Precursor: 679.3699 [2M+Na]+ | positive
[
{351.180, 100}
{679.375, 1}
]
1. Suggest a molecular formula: C18H24N4O2
2. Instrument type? Bruker timsTOF Pro 2
3. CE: 20 eV
4. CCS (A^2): 265.2
